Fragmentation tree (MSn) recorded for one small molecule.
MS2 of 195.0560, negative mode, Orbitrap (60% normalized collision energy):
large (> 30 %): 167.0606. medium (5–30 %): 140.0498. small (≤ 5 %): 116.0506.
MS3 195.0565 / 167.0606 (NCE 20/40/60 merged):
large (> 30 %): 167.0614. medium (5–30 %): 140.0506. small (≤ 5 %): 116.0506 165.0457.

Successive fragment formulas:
C12H7N2O-, minus CO gives C11H7N2-
Which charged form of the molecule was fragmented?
[M-H]-
Which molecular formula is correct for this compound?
C12H8N2O
Can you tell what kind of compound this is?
Alkaloids and derivatives > Harmala alkaloids
Structural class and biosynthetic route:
Alkaloids / Tryptophan alkaloids / Carboline alkaloids
Report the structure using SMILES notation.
O=Cc1nccc2c1[nH]c1ccccc12
So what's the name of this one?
9H-pyrido[3,4-b]indole-1-carbaldehyde
Anyone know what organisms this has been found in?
Picrasma quassioides
